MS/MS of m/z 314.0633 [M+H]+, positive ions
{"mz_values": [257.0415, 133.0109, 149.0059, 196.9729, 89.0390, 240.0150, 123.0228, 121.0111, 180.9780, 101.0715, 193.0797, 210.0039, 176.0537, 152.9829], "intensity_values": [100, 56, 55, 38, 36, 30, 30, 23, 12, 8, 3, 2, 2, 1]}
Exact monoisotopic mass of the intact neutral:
313.0555
Molecular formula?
C12H15N3O3S2
Number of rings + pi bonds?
7
Functional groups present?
sulfonamide; urea; benzene ring; thiophene
Identify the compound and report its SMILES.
c12ccccc1c(S(=O)(=O)NCCNC(=O)NC)cs2
Identified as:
1-[2-(1-benzothiophene-3-sulfonamido)ethyl]-3-methylurea
Which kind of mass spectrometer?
Bruker timsTOF Pro 2
Collision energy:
stepped 20/40/60 eV
Collision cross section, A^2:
169.5
